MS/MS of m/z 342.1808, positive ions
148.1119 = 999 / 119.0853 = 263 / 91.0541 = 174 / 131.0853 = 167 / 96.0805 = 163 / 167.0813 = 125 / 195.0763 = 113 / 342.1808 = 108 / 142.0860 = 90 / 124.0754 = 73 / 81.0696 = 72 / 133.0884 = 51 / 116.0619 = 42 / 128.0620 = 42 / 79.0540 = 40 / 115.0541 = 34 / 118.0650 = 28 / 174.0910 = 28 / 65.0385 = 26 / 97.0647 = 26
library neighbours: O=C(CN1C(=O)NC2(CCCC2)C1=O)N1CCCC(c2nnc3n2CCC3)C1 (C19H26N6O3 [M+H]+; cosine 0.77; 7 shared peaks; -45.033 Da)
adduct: [M+H]+
formula: C19H23N3O3
diagnostic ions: 91.0541 = benzyl/tropylium
rdbe: 10
smiles: C1CN(C(=O)C2CCC3(CC2)NC(=O)NC3=O)Cc2cccc(C)c21
instrument: Orbitrap ID-X, MSn scans merged into one pseudo-MS2
collision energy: merged NCE 20/30/40/60
